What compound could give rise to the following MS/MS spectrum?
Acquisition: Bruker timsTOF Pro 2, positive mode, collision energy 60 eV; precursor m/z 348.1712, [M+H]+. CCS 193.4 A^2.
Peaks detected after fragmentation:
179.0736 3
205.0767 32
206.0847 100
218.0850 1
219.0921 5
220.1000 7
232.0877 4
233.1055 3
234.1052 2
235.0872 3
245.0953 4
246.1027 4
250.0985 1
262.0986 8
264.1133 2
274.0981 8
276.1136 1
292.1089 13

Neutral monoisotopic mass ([M+H]+): 348.1712 - 1.0073 = 347.1639 Da
Formula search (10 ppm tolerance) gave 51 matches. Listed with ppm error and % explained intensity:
C14H26F4NO2P +0.6 ppm, 91%
C21H21N3O2 +1.6 ppm, 99%
C13H22F5N3O2 +2.0 ppm, 94%
C13H25N5O4S +3.5 ppm, 96%
Preferred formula C21H21N3O2 -- +1.6 ppm, RDBE 13, strongest fragment support.
Fragment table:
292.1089 C17H14N3O2+, loss of C4H8
274.0981 C17H12N3O+, loss of C4H10O
262.0986 C16H12N3O+, loss of C5H10O
206.0847 C14H10N2+, loss of C7H12NO2
205.0767 C14H9N2+, loss of C7H13NO2
Formula C21H21N3O2 - structure CC1(C)COCCN1C(=O)c1cc(-c2ccncc2)nc2ccccc12.
